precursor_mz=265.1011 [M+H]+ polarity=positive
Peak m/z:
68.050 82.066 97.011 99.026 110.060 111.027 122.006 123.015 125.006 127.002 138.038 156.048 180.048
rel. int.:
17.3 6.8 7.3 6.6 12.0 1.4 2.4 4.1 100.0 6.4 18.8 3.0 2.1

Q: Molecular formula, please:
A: C13H16N2O2S
Q: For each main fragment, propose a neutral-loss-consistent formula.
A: 138.038 C7H8NS+; 125.006 C6H5OS+; 123.015 C6H5NS+; 110.060 C6H8NO+; 99.026 C5H7S+; 97.011 C5H5S+; 82.066 C5H8N+; 68.050 C4H6N+
Q: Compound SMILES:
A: Cc1ccc(C(=O)N(C)Cc2c(C)noc2C)s1
Q: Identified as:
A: N-[(3,5-dimethyl-1,2-oxazol-4-yl)methyl]-N,5-dimethylthiophene-2-carboxamide
Q: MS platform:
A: Bruker timsTOF Pro 2
Q: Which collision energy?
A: 40 eV
Q: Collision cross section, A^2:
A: 160.0
